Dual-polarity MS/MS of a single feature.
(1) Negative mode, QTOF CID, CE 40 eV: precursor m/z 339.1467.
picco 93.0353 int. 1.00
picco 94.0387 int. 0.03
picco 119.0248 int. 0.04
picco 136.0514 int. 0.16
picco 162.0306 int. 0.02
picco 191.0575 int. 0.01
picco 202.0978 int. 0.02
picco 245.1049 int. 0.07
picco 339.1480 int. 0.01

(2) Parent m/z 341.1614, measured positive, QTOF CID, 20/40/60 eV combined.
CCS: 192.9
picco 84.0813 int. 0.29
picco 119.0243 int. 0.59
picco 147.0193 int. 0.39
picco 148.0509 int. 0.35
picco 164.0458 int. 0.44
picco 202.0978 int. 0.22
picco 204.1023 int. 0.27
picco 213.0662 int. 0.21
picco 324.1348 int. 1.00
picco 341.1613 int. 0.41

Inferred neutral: 340.1540 from 339.1467 as [M-H]-, 340.1541 from 341.1614 as [M+H]+
Molecular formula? C18H20N4O3. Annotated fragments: from the [M+H]+ precursor, 324.1348 C18H18N3O3+, 164.0458 C7H6N3O2+, 148.0509 C7H6N3O+, 147.0193 C7H3N2O2+, 119.0243 C6H3N2O+. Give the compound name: 5-[(4-phenoxypiperidine-1-carbonyl)amino]pyridine-2-carboxamide. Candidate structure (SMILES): NC(=O)c1ccc(NC(=O)N2CCC(Oc3ccccc3)CC2)cn1.
